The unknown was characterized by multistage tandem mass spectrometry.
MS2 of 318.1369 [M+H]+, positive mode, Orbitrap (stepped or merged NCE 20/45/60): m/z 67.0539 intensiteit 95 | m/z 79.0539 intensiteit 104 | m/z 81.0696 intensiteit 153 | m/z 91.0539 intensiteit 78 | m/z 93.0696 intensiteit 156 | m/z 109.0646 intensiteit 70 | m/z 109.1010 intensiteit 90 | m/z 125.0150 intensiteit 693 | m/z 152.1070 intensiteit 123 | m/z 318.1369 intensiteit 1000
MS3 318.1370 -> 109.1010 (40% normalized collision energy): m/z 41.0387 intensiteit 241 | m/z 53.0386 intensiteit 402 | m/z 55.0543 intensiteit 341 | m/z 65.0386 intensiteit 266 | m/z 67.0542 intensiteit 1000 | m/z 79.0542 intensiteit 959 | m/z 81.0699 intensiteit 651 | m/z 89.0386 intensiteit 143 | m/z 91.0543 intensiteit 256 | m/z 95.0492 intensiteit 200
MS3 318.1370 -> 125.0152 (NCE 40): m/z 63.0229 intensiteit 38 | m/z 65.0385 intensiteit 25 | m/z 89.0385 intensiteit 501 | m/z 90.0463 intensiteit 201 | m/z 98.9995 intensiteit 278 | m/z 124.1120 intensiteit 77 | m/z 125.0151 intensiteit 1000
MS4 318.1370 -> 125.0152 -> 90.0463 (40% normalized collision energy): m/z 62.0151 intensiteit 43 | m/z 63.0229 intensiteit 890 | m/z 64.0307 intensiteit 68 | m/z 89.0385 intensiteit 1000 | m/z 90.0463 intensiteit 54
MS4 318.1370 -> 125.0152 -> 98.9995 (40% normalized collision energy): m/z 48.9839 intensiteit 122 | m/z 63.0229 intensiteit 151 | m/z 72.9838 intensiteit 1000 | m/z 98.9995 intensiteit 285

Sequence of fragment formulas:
C17H21ClN3O+ -(C9H8ClN3O)-> C8H13+
C17H21ClN3O+ -(C10H15N3O)-> C7H6Cl+ -(Cl)-> C7H6+
C17H21ClN3O+ -(C10H15N3O)-> C7H6Cl+ -(C2H2)-> C5H4Cl+
What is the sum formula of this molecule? C17H20ClN3O. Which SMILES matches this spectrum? Clc1ccc(Cc2noc(CC3CC4CCC(C3)N4)n2)cc1.
